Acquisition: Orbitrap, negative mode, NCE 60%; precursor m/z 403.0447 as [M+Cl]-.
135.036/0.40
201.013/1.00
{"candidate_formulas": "C15H14F2N4O3S (-0.5 ppm), C11H13FN10S2 (+0.8 ppm), C13H16F3N2O5P (+1.1 ppm), C17H15ClF2N2O3 (+3.7 ppm); 78 CHNOPSFCl formulas within 5 ppm", "formula": "C15H14F2N4O3S", "fragments": "135.036 C7H4FN2-", "smiles": "CN1c2ccc(F)cc2N(CCNC(=O)c2ccncc2F)S1(=O)=O"}
